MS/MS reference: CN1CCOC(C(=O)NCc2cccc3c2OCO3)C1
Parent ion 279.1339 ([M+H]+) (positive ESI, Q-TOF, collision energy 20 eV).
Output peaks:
mass	relative abundance
100.0765	90
135.0448	1000
143.0826	63
279.1344	763
CCS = 170.4
